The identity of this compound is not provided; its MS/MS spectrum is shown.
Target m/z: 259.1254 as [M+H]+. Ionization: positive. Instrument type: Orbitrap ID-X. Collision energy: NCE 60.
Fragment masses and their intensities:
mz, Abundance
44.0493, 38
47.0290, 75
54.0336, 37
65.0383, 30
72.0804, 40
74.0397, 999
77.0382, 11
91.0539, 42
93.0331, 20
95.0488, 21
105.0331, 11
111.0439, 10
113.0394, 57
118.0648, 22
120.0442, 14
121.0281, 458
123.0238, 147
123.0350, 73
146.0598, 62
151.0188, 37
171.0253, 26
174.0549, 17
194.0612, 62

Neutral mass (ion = [M+H]+): 259.1254 - 1.0073 = 258.1181 Da.
There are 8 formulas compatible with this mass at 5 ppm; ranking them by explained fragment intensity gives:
C12H16F2N2O2 +0.5 ppm, 92%
C15H15FN2O +5.0 ppm, 74%
C7H17ClF2N6 +3.9 ppm, 72%
C9H17F3N2O3 -3.9 ppm, 50%
m/z 121.0281 cannot arise from C15H15FN2O, but from C12H16F2N2O2 it is readily C7H5O2+.
Selected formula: C12H16F2N2O2 (error +0.5 ppm, RDBE 5).
The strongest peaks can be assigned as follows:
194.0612 C10H9FNO2+, loss of C2H8FN
146.0598 C9H8NO+, loss of C3H9F2NO
123.0238 C7H4FO+, loss of C5H13FN2O
121.0281 C7H5O2+, loss of C5H12F2N2
72.0804 C4H10N+, loss of C8H7F2NO2
Correct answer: CCNCCNC(=O)c1ccccc1OC(F)F with formula C12H16F2N2O2
